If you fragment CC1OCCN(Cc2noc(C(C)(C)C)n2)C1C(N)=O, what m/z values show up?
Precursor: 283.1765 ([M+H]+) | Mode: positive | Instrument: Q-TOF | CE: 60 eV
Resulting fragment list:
abundant, 30-100%: 100.0766 [C5H10NO+] | less abundant, 5-30%: 82.0661 [C5H8N+], 112.0767 [C6H10NO+] | low abundance, 0-5%: 72.0822 [C4H10N+], 80.0508 [C5H6N+], 84.0451 [C4H6NO+]
Ion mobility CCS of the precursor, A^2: 167.6
